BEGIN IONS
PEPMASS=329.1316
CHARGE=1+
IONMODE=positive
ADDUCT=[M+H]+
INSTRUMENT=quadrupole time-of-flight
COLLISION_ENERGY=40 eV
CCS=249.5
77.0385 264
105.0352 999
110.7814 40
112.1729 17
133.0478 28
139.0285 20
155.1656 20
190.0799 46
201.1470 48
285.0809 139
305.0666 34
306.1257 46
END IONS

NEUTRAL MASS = 328.1245
CANDIDATE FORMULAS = C18H20N2O2S (-0.7 ppm), C15H18F6O (-5.7 ppm), C10H17ClN10O (-9.8 ppm); 60 CHNOPSFCl formulas within 10 ppm
FORMULA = C18H20N2O2S
SMILES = CCNC(=O)c1c(NC(=O)c2ccccc2)sc2c1CCCC2
